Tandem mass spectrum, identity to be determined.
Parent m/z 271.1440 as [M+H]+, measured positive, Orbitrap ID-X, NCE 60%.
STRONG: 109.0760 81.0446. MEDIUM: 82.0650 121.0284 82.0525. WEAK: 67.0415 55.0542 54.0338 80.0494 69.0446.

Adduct [M+H]+ -> M = 271.1440 - 1.0073 = 270.1367 Da
Of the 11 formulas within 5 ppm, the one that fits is C16H18N2O2 (-0.4 ppm, RDBE 9).
Subformula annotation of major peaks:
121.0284 C7H5O2+, loss of C9H14N2
109.0760 C6H9N2+, loss of C10H10O2
82.0525 C4H6N2+, loss of C12H13O2
81.0446 C4H5N2+, loss of C12H14O2
Putative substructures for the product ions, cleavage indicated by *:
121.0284 *Oc1ccc(C(*)=O)cc1
109.0760 *CCCc1cnc[nH]1
82.0525 *Cc1cnc[nH]1
81.0446 *Cc1cnc[nH]1
Q: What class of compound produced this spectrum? Organooxygen compounds / Carbonyl compounds
The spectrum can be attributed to ciproxifan, C16H18N2O2, O=C(c1ccc(OCCCc2cnc[nH]2)cc1)C1CC1.
